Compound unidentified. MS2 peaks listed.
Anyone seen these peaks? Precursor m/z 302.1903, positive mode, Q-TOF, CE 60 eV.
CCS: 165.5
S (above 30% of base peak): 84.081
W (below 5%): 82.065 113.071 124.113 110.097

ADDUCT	[M+H]+
FORMULA	C14H27N3O2S
SMILES	CC(CS(C)=O)NC(=O)N1CCC(CN2CCCC2)C1
NAME	N-(1-methanesulfinylpropan-2-yl)-3-[(pyrrolidin-1-yl)methyl]pyrrolidine-1-carboxamide
